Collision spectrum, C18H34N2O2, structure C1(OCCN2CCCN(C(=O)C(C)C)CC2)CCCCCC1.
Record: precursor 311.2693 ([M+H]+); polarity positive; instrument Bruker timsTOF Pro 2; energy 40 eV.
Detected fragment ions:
over 30% at m/z 84.0812; 127.1240; 128.1079; 145.1344; 154.1237; 172.1342.
5 to 30% at m/z 88.0762; 115.0762.
CCS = 178.3
